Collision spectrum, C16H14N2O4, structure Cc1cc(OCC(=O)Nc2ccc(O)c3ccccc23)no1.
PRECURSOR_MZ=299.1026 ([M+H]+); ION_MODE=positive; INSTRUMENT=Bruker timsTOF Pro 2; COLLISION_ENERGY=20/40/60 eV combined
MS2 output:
**30-100%** 112.040; 127.055; 128.062; 140.035; 157.065; 172.077; 197.072; 200.071
CCS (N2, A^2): 168.5
